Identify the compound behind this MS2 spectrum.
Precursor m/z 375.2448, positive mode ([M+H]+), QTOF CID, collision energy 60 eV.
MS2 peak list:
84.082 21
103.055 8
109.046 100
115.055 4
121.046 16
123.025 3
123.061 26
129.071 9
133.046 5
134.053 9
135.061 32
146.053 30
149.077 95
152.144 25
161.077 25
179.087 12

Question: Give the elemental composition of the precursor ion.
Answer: C22H32FN2O2+
Question: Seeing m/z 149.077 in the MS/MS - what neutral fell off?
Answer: C12H22N2O2
Question: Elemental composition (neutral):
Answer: C22H31FN2O2
Question: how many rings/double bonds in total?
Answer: 8
Question: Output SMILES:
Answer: C1CCCC1N1CCC(NC(=O)C2(c3cccc(F)c3)CCOCC2)CC1
